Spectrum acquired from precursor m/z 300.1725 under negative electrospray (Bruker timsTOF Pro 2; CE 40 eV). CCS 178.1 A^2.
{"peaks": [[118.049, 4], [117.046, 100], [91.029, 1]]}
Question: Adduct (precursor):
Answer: [M-H]-
Question: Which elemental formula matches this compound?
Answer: C17H23N3O2
Question: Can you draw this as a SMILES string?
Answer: C1CC(C)CCC1(CNC(=O)c1ccc2nccn2c1)OC
